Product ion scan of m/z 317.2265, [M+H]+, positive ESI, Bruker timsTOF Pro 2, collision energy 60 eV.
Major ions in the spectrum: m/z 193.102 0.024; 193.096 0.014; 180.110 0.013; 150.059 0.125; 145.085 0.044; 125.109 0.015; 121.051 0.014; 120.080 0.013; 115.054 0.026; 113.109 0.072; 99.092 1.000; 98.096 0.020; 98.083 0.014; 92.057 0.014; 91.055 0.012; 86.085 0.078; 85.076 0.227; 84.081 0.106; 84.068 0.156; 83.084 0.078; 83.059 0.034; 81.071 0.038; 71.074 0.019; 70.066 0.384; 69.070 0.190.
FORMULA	C16H32N2O2S
GROUPS	tertiary amine; piperazine
SMILES	CC(C)C1CCC(N2CCN(CCS(C)(=O)=O)CC2)CC1
